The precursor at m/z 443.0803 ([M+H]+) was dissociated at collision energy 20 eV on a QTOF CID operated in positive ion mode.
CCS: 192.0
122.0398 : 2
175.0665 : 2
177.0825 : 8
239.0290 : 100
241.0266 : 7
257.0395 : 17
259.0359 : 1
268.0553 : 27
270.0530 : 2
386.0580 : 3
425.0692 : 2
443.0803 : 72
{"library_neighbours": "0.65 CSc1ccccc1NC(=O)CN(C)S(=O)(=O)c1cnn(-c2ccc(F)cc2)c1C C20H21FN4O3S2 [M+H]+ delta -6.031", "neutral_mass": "442.0723", "candidate_formulas": "C18H14F4N4O3S (+1.7 ppm), C12H16F2N6O8S (+2.7 ppm), C10H19ClF4N8OS2 (-4.0 ppm), C13H23ClF3N2O5PS (+5.5 ppm), C12H20ClFN8O3S2 (-9.5 ppm); 357 CHNOPSFCl formulas within 10 ppm", "formula": "C18H14F4N4O3S", "smiles": "Cc1c(S(=O)(=O)NCC(=O)Nc2ccc(F)c(F)c2F)cnn1-c1ccc(F)cc1"}
